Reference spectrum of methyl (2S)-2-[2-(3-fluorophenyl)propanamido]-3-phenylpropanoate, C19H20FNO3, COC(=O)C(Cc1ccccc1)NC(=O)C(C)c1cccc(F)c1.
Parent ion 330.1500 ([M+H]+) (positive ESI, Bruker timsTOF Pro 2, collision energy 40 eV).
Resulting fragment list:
strong (>30%): 103.0550 120.0814 123.0611
weak (<5%): 77.0398 121.0654
Collision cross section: 171.0
